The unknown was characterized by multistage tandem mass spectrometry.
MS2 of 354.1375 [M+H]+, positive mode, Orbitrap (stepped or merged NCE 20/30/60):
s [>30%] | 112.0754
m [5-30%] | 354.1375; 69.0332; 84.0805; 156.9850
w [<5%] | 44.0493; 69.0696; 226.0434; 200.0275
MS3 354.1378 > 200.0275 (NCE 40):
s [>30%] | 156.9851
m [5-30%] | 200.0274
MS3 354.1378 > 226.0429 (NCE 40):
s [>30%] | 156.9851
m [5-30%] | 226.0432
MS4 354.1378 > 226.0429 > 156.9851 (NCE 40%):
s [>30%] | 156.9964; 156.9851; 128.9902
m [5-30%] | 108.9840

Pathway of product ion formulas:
C17H22ClFN3O2+ -(C8H14N2O)-> C9H8ClFNO+
C17H22ClFN3O2+ -(C6H12N2O)-> C11H10ClFNO+ -(C4H7N)-> C7H3ClFO+
FORMULA: C17H21ClFN3O2
SMILES: C1CCN(CCN2CCN(C(=O)c3ccc(Cl)cc3F)CC2)C1=O
